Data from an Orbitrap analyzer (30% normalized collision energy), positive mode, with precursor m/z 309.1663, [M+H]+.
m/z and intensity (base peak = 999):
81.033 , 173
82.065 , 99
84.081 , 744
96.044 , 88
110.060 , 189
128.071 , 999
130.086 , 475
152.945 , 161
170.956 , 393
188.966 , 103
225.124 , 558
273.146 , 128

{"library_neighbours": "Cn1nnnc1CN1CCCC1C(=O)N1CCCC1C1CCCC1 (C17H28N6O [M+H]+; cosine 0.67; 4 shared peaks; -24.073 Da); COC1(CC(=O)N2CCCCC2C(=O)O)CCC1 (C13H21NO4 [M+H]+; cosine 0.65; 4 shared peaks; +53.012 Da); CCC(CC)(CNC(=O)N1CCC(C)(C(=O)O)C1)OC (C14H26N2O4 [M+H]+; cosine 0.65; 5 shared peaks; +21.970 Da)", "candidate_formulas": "C12H24N2O7 (+2.2 ppm), C21H24S (-2.8 ppm), C15H23F3O3 (-2.9 ppm), C21H21FO (+4.5 ppm); 14 CHNOPSFCl formulas within 5 ppm", "formula": "C12H24N2O7", "fragments": "225.124 C11H17N2O3+; 128.071 C6H10NO2+; 84.081 C5H10N+", "rdbe": "2", "np_class": "Carbohydrates / Aminosugars and aminoglycosides / Aminosugars", "smiles": "NC(CCCCNCC(=O)C(O)C(O)C(O)CO)C(=O)O", "name": "fructosyl-lysine"}
